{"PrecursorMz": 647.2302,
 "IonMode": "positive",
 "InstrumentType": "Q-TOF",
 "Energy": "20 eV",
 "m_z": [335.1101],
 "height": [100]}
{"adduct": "[2M+Na]+", "formula": "C14H15F3N4O"}
